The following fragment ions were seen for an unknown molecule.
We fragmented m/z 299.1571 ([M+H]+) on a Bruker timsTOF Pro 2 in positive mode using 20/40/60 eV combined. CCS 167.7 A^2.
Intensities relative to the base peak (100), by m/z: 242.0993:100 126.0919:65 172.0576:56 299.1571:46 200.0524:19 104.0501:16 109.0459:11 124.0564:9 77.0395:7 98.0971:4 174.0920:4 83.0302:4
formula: C15H20F2N2O2
groups: amide, secondary amine, benzene ring, pyrrolidine
smiles: CCC1NCCC1C(=O)Nc1ccc(C)c(OC(F)F)c1
